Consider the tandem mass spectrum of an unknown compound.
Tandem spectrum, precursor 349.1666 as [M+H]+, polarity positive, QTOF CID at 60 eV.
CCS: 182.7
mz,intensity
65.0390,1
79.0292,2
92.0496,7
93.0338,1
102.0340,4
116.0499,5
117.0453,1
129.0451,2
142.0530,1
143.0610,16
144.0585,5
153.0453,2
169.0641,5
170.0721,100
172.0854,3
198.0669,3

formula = C20H20N4O2
smiles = CC(C)Oc1cccc(NC(=O)c2cccc(Nc3ncccn3)c2)c1
